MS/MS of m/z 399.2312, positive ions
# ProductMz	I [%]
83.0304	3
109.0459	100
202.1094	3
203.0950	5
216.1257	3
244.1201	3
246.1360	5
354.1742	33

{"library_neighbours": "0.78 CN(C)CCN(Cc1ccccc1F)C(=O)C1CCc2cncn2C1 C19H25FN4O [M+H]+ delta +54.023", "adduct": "[M+H]+", "neutral_mass": "398.2230", "formula": "C21H27FN6O", "fragments": "354.1742 C19H21FN5O+; 246.1360 C12H16N5O+; 244.1201 C12H14N5O+; 109.0459 C7H6F+", "smiles": "Cc1nn(C)c(C)c1-c1cc(C(=O)N(CCN(C)C)Cc2ccc(F)cc2)[nH]n1", "instrument": "Bruker timsTOF Pro 2", "collision_energy": "40 eV", "ccs": "206.4"}
